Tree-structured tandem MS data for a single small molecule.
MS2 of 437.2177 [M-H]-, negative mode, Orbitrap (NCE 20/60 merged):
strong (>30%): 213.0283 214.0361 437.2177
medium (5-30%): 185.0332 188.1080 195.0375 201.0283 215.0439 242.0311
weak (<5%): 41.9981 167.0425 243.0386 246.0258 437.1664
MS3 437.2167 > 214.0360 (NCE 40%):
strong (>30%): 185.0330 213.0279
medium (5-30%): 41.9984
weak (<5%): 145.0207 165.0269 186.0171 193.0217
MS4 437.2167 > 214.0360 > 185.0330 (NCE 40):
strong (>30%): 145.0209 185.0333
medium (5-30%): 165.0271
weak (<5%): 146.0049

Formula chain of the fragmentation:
C22H28F3N4O2- -(C13H23N2O)-> C9H5F3N2O- -(CHO)-> C8H4F3N2-
1. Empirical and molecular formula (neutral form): C22H29F3N4O2
2. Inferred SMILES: C(=O)(C(C)N1CCCC2(CCN(C)CC2)C1)N1CC(=O)Nc2cc(C(F)(F)F)ccc21
